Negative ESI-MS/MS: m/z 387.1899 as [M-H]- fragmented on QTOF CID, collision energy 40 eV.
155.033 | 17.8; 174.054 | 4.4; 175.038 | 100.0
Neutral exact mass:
388.1974
Give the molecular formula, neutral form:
C19H27F3N2O3
Interpret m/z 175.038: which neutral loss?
C11H20N2O2
Proposed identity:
2-[2-methyl-4-(trifluoromethyl)phenoxy]-N-{[4-(2-methylpropyl)morpholin-2-yl]methyl}acetamide
Structure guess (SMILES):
Cc1cc(C(F)(F)F)ccc1OCC(=O)NCC1CN(CC(C)C)CCO1
